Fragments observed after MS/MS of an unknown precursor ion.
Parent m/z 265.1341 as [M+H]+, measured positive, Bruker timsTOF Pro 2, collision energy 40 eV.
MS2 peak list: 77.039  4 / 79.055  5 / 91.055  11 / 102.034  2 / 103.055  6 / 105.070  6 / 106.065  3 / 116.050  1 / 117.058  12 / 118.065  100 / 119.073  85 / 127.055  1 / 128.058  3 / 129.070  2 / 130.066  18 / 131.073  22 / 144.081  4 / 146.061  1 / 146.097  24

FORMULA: C17H16N2O
SMILES: c1cccc2c1CCN2CCOc1ccc(C#N)cc1
